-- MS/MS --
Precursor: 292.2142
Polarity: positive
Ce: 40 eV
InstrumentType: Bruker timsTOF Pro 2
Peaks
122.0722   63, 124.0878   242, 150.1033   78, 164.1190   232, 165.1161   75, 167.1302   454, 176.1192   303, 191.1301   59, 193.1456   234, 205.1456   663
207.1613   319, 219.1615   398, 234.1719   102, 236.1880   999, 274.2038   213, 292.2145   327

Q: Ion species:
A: [M+H]+
Q: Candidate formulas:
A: C13H30N3O2P (-2.2 ppm), C14H30ClN3O (-2.8 ppm), C15H25N5O (+3.5 ppm), C12H29N5OS (-8.1 ppm); 7 CHNOPSFCl formulas within 10 ppm
Q: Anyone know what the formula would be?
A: C15H25N5O
Q: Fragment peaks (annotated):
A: 236.1880 C12H22N5+, 219.1615 C12H19N4+, 207.1613 C11H19N4+, 205.1456 C11H17N4+, 167.1302 C8H15N4+
Q: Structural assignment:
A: CCC(=O)N1CCCC(c2cc(N3CCNCC3)[nH]n2)C1
